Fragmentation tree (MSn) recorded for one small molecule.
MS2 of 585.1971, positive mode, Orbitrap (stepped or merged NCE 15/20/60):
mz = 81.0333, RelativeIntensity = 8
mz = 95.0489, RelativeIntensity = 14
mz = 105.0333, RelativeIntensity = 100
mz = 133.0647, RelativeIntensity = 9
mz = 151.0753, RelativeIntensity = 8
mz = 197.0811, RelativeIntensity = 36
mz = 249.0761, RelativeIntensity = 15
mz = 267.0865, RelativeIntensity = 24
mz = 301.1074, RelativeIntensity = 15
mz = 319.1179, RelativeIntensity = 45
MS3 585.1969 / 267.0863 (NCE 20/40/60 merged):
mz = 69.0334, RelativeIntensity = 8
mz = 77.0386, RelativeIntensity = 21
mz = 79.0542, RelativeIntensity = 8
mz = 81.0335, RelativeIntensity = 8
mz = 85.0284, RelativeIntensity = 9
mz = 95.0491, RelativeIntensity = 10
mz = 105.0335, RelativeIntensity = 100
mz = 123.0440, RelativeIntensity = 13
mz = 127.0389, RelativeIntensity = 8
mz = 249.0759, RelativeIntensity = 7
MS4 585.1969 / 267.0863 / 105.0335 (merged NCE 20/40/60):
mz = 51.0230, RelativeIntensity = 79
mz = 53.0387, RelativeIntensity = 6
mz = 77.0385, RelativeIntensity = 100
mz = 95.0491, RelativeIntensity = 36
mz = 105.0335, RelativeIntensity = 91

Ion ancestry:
C30H33O12+, minus C17H18O6 gives C13H15O6+, minus C6H10O5 gives C7H5O+
ADDUCT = [M+H]+
FORMULA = C30H32O12
CLASS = Lipids and lipid-like molecules > Prenol lipids > Terpene glycosides
SMILES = CC12CC3(O)OC(O1)C1(COC(=O)c4ccccc4)C3CC21OC1OC(COC(=O)c2ccccc2)C(O)C(O)C1O
NAME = Benzoylpaeoniflorin
MAIN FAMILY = Paeoniaceae
